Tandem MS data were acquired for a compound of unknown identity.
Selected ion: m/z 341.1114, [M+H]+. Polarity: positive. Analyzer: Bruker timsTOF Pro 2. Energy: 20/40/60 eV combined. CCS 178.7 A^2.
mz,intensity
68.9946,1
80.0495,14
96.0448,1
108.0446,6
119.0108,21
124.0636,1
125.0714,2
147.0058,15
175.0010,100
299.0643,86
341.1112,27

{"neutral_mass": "340.1035", "fragments": "299.0643 C13H10F3N2O3+; 175.0010 C7H2F3O2+; 147.0058 C6H2F3O+; 119.0108 C5H2F3+; 80.0495 C5H6N+", "neutral_losses": "C3H6 (propene) to 299.0643", "formula": "C16H15F3N2O3", "groups": "amide; phenol; benzene ring; pyridine; aryl fluoride", "smiles": "CCCOc1cc(CNC(=O)c2cc(F)c(F)c(O)c2F)ccn1"}
